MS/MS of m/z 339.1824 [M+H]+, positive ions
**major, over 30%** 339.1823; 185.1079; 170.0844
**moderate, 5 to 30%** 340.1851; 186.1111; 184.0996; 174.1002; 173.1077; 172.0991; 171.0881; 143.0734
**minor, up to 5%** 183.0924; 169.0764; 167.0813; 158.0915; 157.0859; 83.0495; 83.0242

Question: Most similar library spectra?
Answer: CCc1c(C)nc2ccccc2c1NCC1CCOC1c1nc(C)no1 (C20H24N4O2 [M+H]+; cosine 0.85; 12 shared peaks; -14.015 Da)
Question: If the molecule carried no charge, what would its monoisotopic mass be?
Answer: 338.1743
Question: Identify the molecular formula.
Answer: C19H22N4O2
Question: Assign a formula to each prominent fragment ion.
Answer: 185.1079 C12H13N2+; 184.0996 C12H12N2+; 173.1077 C11H13N2+; 172.0991 C11H12N2+; 170.0844 C11H10N2+; 143.0734 C10H9N+; 83.0495 C5H7O+; 83.0242 C3H3N2O+
Question: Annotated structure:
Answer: Cc1noc(C2OCCC2CNc2c(C)cnc3c(C)cccc23)n1
Question: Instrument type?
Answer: Bruker timsTOF Pro 2
Question: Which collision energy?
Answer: 20/40/60 eV combined
Question: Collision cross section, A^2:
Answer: 181.1
